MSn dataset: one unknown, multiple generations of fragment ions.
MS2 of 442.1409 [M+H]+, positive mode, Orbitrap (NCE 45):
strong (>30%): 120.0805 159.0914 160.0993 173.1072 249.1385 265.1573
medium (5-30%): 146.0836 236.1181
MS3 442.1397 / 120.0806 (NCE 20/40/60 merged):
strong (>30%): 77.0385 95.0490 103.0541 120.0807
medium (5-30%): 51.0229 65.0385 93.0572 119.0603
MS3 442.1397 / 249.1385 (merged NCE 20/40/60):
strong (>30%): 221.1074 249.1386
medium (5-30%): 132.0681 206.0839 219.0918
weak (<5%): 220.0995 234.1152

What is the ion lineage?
C23H22F2N3O2S+, minus C15H12F2N2O2S gives C8H10N+
C23H22F2N3O2S+, minus C6H5F2NO2S gives C17H17N2+
What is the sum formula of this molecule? C23H21F2N3O2S. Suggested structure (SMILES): CCn1c(CCc2ccccc2NS(=O)(=O)c2cc(F)ccc2F)nc2ccccc21. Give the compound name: N-{2-[2-(1-ETHYL-1H-1,3-BENZODIAZOL-2-YL)ETHYL]PHENYL}-2,5-DIFLUOROBENZENE-1-SULFONAMIDE.
